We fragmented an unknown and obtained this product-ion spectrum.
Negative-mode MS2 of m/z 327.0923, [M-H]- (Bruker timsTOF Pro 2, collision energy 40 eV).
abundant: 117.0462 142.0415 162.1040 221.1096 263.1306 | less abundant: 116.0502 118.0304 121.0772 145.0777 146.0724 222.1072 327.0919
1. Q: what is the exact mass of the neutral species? 328.0994
2. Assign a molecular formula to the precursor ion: C16H15N4O2S-
3. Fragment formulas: 162.1040 C9H12N3-; 146.0724 C8H8N3-; 145.0777 C9H9N2-; 121.0772 C7H9N2-; 117.0462 C7H5N2-; 116.0502 C8H6N-
4. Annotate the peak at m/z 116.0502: C8H6N-
5. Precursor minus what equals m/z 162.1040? C7H3NO2S
6. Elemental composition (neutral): C16H16N4O2S
7. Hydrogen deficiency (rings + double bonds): 11
8. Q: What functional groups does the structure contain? aniline nitrogen, nitrile, sulfonamide, benzene ring, pyrimidine
9. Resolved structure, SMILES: c1cc(C#N)ccc1S(=O)(=O)Nc1nc(C)c2c(n1)CCCC2
